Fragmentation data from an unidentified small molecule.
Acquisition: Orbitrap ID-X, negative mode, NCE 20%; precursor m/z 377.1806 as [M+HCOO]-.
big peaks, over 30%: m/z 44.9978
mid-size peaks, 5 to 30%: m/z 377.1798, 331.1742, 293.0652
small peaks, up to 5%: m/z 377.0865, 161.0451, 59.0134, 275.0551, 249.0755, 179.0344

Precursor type [M+HCOO]-; M(neutral) = 377.1806 - 44.9982 = 332.1824 Da.
Accurate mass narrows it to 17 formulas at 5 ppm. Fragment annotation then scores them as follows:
C13H28N6S2 +2.1 ppm, 93%
C10H21FN10O2 -2.7 ppm, 93%
C16H28O7 -3.3 ppm, 92%
C11H25N8O2P -4.2 ppm, 93%
Parsimony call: C16H28O7 (-3.3 ppm, RDBE 3) beats C13H28N6S2, which covers the fragments equally but needs more heteroatom kinds.
Product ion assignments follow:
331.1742 C16H27O7-, loss of formic acid from the adduct (CH2O2)
44.9978 CHO2-, loss of C16H28O7
Which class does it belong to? Organic oxygen compounds / Organooxygen compounds
Answer: (1R,4S,6R)-1,3,3-Trimethyl-2-oxabicyclo[2.2.2]oct-6-yl beta-D-glucopyranoside; C16H28O7; CC1(C)OC2(C)CCC1CC2OC1OC(CO)C(O)C(O)C1O
